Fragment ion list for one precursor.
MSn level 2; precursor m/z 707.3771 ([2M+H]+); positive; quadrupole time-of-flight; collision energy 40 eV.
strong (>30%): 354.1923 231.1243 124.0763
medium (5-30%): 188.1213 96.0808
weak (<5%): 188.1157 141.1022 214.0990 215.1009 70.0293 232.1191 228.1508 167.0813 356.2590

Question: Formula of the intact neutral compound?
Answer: C19H23N5O2
Question: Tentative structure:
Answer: Cc1ccc(-n2cc(NC(=O)NC3CC(=O)N(C4CC4)C3)cn2)c(C)c1
